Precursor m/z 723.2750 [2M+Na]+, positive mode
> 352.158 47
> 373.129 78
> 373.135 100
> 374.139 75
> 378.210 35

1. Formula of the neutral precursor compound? C16H22N4O3S
2. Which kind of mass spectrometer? Bruker timsTOF Pro 2
3. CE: 20 eV
4. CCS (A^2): 252.6
